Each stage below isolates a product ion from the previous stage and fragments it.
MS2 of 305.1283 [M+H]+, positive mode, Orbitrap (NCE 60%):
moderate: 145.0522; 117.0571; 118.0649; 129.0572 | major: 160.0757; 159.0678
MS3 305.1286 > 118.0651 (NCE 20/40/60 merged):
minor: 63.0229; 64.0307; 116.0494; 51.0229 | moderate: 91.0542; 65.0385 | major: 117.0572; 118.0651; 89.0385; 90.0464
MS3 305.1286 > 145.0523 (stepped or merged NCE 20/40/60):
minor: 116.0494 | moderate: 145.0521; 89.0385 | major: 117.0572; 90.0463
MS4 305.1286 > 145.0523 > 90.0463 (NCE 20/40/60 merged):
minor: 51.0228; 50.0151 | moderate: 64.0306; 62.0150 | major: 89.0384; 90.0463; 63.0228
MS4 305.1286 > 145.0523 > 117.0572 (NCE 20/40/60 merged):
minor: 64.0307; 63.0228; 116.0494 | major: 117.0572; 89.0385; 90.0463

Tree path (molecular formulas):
C19H17N2O2+ -(C11H9NO2)-> C8H8N+
C19H17N2O2+ -(C10H10NO)-> C9H7NO+ -(C2HNO)-> C7H6+
C19H17N2O2+ -(C10H10NO)-> C9H7NO+ -(CO)-> C8H7N+
1. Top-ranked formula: C19H16N2O2
2. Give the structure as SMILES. COc1ccc2nccc(C(=O)N3Cc4ccccc4C3)c2c1
